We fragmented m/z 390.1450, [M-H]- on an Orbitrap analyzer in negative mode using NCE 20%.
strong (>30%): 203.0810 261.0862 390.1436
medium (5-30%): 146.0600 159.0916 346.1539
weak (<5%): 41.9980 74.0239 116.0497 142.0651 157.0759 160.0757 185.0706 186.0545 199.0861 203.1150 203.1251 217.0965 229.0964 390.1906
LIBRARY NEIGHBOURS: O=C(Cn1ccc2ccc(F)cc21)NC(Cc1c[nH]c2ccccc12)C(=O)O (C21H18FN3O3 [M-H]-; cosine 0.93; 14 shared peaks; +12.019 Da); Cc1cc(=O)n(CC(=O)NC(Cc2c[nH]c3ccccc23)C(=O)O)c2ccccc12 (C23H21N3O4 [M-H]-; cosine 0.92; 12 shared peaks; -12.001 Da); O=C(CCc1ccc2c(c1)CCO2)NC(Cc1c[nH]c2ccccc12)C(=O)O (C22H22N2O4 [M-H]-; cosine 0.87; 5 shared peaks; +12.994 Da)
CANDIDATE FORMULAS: C22H21N3O4 (-2.4 ppm), C16H26ClN3O6 (+3.2 ppm), C11H22F4N7O2P (+3.6 ppm); 56 CHNOPSFCl formulas within 5 ppm
FORMULA: C22H21N3O4
NEUTRAL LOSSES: CO2 (carbon dioxide) to 346.1539
SMILES: COc1ccc2c(ccn2CC(=O)NC(Cc2c[nH]c3ccccc23)C(=O)O)c1
